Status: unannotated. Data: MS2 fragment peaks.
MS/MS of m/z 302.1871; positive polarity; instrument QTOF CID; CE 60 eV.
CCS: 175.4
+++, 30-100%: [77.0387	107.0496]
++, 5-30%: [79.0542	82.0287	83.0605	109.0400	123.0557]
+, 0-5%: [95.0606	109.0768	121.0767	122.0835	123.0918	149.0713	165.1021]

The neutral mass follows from [M+H]+ as 302.1871 - 1.0073 = 301.1798 Da.
Taking C17H23N3O2 from the 15 candidates at 10 ppm (+2.6 ppm error, RDBE 8).
Fragment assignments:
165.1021 C9H13N2O+, loss of C8H11NO
149.0713 C8H9N2O+, loss of C9H15NO
123.0557 C6H7N2O+, loss of C11H17NO
109.0400 C5H5N2O+, loss of C12H19NO
107.0496 C7H7O+, loss of C10H17N3O; hydroxybenzyl
83.0605 C4H7N2+, loss of C13H17NO2
79.0542 C6H7+, loss of C11H17N3O2
77.0387 C6H5+, loss of C11H19N3O2; phenyl
Solution: 3-tert-butyl-N-[(4-hydroxyphenyl)methyl]-N,1-dimethyl-1H-pyrazole-4-carboxamide (C17H23N3O2), SMILES CN(Cc1ccc(O)cc1)C(=O)c1cn(C)nc1C(C)(C)C.
